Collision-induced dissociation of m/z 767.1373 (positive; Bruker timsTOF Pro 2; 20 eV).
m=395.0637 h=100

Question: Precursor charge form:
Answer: [2M+Na]+
Question: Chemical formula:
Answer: C16H12F4N2O4
